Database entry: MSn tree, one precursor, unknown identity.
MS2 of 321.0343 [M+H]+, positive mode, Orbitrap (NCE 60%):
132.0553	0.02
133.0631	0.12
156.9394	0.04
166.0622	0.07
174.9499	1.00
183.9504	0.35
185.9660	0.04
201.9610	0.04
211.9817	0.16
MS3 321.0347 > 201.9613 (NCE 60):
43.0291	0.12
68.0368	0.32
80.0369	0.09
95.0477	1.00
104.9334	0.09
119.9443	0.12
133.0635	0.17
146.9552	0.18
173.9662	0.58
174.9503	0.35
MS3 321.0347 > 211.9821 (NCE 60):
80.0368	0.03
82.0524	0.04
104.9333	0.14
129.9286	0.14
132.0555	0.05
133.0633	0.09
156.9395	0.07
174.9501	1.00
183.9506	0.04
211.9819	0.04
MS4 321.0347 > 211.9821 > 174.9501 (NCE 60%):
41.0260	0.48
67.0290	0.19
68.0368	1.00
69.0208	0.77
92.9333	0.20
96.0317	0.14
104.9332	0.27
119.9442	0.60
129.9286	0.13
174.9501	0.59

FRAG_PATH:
C13H14BrN4O+ -(C6H7NO)-> C7H7BrN3+
Q: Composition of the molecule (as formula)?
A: C13H13BrN4O
Q: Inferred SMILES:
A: Cc1cc(OC2CN(c3ncc(Br)cn3)C2)ccn1
